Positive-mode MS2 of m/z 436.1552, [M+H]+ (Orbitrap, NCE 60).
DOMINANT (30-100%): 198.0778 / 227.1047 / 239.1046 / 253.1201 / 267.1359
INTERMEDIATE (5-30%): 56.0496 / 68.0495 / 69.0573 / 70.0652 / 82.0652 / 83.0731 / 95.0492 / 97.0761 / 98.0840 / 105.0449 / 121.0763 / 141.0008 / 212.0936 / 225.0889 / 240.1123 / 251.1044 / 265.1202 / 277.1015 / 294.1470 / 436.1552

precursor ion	C21H22N7O2S+
formula	C21H21N7O2S
groups	aniline nitrogen, sulfonamide, benzene ring, pyridine
smiles	O=S(=O)(c1ccccc1)N1CCCN(c2ccc3nnc(-c4cccnc4)n3n2)CC1
